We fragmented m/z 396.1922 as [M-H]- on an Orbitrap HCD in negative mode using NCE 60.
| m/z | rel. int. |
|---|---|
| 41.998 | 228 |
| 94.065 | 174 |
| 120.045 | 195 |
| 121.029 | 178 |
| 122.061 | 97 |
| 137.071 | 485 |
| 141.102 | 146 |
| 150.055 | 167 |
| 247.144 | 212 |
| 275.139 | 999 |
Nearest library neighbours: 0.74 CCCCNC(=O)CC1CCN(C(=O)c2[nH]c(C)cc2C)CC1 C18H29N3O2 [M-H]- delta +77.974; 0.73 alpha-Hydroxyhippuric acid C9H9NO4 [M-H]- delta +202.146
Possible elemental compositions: C14H31N5O6S (-0.1 ppm), C22H27N3O4 (-1.7 ppm), C15H32FN5O2S2 (+3.4 ppm), C15H27N9O2S (-3.4 ppm); 34 CHNOPSFCl formulas within 5 ppm
Which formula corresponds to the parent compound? C22H27N3O4
Top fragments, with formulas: 275.139 C15H19N2O3-, 247.144 C14H19N2O2-, 150.055 C8H8NO2-, 137.071 C7H9N2O-, 121.029 C7H5O2-, 120.045 C7H6NO-, 94.065 C6H8N-, 41.998 CNO-
In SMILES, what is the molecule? Cc1cc(C)c(C(=O)N2CCC(CC(=O)NCc3ccc4c(c3)OCO4)CC2)[nH]1
What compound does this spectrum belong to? N-[(2H-1,3-BENZODIOXOL-5-YL)METHYL]-2-[1-(3,5-DIMETHYL-1H-PYRROLE-2-CARBONYL)PIPERIDIN-4-YL]ACETAMIDE
